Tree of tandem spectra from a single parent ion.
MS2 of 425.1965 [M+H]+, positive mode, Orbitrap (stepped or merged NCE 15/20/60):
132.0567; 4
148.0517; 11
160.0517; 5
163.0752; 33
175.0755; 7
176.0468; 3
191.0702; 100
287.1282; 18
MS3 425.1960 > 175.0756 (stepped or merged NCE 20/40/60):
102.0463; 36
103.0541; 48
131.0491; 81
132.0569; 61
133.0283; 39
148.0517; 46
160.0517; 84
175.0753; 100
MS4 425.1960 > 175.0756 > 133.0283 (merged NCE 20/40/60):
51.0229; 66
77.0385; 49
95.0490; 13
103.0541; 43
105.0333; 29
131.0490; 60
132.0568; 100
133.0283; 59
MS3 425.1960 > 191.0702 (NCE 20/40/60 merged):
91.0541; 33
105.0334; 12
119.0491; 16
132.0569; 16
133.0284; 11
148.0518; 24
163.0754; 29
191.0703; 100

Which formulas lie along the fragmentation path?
C25H29O6+ -(C14H18O4)-> C11H11O2+ -(C3H6)-> C8H5O2+
C25H29O6+ -(C14H18O3)-> C11H11O3+
What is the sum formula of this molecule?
C25H28O6
Identify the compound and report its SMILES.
c1cc(OC)c(OC)cc1C=CC(=O)C(C)(C)C(=O)C=Cc1ccc(OC)c(OC)c1
Molecule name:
FLLL31
